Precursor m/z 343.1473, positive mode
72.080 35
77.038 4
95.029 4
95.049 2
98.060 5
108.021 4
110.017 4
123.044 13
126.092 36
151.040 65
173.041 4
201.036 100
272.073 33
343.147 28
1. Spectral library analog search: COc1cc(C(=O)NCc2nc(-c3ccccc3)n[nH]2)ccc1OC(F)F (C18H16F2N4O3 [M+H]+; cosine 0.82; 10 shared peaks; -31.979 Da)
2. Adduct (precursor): [M+H]+
3. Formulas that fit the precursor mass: C16H20F2N2O4 (+2.7 ppm), C21H23ClO2 (+4.0 ppm), C12H19FN8OS (+4.0 ppm); 66 CHNOPSFCl formulas within 10 ppm
4. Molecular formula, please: C16H20F2N2O4
5. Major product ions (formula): 201.036 C9H7F2O3+; 151.040 C8H7O3+; 126.092 C7H12NO+
6. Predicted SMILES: c1cc(OC(F)F)c(OC)cc1C(=O)NCCC(=O)N1CCCC1
7. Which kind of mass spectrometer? Bruker timsTOF Pro 2
8. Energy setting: 20/40/60 eV combined
9. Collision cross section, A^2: 184.8
